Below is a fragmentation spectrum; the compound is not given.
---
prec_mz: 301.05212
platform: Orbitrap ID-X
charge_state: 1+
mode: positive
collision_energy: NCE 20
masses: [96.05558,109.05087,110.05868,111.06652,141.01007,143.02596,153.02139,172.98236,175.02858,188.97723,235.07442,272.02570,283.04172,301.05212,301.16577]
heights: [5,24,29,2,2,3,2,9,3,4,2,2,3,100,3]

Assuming [M+H]+, subtracting the adduct gives 301.05212 - 1.0073 = 300.0448 Da for the neutral.
For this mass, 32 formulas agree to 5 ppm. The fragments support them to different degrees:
C11H13ClN4O2S +0.2 ppm, 100%
C10H13N4O3PS +0.8 ppm, 100%
C7H14FN4O4PS -3.0 ppm, 91%
Coverage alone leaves C11H13ClN4O2S and C10H13N4O3PS tied. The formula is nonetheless C11H13ClN4O2S (+0.2 ppm, RDBE 7).
Identify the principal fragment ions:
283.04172 C11H12ClN4OS+, loss of water (H2O)
188.97723 C7H6ClO2S+, loss of C4H8N4
175.02858 C4H7N4O2S+, loss of C7H7Cl
172.98236 C7H6ClOS+, loss of C4H8N4O
110.05868 C4H6N4+, loss of C7H8ClO2S
109.05087 C4H5N4+, loss of C7H9ClO2S
96.05558 C4H6N3+, loss of C7H8ClNO2S
The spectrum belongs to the C11H13ClN4O2S compound Cc1ccc(Cl)cc1S(=O)(=O)NCCc1ncn[nH]1.
